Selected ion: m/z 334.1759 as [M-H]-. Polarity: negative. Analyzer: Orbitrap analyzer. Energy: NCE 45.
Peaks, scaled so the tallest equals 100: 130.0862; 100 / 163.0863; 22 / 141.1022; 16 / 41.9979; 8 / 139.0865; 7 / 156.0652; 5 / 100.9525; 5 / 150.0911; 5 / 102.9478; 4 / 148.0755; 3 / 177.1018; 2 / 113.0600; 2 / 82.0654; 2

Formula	C17H25N3O4
Smiles	CC(C)CC(NC(=O)Cn1nc2c(cc1=O)CCCCC2)C(=O)O
